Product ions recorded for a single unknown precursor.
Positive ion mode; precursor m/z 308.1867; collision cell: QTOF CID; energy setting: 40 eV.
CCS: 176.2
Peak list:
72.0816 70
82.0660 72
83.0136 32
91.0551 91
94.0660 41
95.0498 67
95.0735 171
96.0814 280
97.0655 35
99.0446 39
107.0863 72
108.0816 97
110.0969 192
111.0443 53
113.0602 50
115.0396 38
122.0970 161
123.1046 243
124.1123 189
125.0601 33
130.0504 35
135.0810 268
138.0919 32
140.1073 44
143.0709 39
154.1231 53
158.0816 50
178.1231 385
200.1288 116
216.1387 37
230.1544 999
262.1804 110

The [M+H]+ assignment implies a neutral mass of 308.1867 - 1.0073 = 307.1794 Da.
Formula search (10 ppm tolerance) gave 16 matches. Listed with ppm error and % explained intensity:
C17H25NO4 +3.5 ppm, 100%
C15H22FN5O -4.6 ppm, 88%
C11H26N5O3P +6.8 ppm, 82%
C17H26ClN3 -6.8 ppm, 80%
C10H22FN7O3 +8.5 ppm, 91%
Since C17H25NO4 explains more fragment intensity than any rival, it was chosen (+3.5 ppm, RDBE 6).
Key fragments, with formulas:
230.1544 C15H20NO+, loss of C2H6O3
178.1231 C11H16NO+, loss of C6H10O3
135.0810 C9H11O+, loss of C8H15NO3
124.1123 C8H14N+, loss of C9H12O4
123.1046 C8H13N+, loss of C9H13O4
122.0970 C8H12N+, loss of C9H14O4
110.0969 C7H12N+, loss of C10H14O4
96.0814 C6H10N+, loss of C11H16O4
95.0735 C6H9N+, loss of C11H17O4
Structure: COCC1(C(=O)O)CCCN(CCOc2cccc(C)c2)C1 (C17H25NO4).
